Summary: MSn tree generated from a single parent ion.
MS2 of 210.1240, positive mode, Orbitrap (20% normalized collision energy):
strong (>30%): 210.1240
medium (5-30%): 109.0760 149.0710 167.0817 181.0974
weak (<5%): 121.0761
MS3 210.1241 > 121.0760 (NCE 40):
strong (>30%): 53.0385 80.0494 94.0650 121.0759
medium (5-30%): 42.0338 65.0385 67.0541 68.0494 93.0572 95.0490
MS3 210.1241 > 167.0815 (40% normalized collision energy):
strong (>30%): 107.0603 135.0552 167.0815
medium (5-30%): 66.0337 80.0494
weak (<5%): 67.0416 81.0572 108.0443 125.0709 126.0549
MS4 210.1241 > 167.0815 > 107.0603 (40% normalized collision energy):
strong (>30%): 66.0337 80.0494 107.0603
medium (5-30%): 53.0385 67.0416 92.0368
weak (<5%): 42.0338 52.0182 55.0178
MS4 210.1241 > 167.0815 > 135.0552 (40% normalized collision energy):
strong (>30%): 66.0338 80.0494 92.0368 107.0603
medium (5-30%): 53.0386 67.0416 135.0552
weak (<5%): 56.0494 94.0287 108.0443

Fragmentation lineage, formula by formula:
C10H16N3O2+ -(C3H7NO2)-> C7H9N2+
C10H16N3O2+ -(C2H5N)-> C8H11N2O2+ -(C2H4O2)-> C6H7N2+
C10H16N3O2+ -(C2H5N)-> C8H11N2O2+ -(CH4O)-> C7H7N2O+
Which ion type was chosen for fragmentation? [M+H]+. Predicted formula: C10H15N3O2. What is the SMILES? COC(=O)C1CNCC1c1cncn1C.
